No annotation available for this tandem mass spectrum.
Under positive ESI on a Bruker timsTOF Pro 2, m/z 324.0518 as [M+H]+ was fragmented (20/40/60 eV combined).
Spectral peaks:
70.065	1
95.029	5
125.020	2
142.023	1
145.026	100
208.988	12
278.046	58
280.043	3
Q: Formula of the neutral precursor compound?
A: C12H12F3NO4S
Q: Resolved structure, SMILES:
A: c1(S(=O)(=O)N2CCCC2C(=O)O)ccccc1C(F)(F)F
